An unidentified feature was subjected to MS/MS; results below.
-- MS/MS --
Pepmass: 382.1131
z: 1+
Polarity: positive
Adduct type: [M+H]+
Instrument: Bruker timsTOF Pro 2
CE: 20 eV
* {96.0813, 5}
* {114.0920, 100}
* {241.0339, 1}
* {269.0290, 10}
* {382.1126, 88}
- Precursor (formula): C17H25BrN3O2+
- Fragment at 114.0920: C6H12NO+
- Provide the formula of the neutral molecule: C17H24BrN3O2
- Which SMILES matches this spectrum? CN1CC(O)CC1(C)C(=O)NC1CCN(c2ccccc2Br)C1
